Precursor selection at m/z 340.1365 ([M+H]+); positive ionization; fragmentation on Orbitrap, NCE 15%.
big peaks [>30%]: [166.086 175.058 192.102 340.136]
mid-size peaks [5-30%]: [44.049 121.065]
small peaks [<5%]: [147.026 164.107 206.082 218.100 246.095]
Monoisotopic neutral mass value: 339.1293. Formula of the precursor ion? C20H22NO2S+. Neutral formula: C20H21NO2S. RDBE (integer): 11. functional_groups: amide, benzene ring, thiophene. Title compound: N-[1-(1-benzothiophen-3-yl)propan-2-yl]-2-phenoxypropanamide. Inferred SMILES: CC(Cc1csc2ccccc12)NC(=O)C(C)Oc1ccccc1.
